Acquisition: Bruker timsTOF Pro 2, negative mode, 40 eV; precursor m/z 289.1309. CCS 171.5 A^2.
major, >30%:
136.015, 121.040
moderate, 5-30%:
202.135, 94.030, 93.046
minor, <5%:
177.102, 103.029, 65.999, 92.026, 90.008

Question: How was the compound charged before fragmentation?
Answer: [M-H]-
Question: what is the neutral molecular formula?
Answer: C14H18N4O3
Question: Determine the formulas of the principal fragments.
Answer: 136.015 C5H2N3O2-, 121.040 C6H5N2O-, 93.046 C5H5N2-
Question: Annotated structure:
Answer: N#Cc1cn(CCC(=O)NC2CCCCC2)c(=O)[nH]c1=O
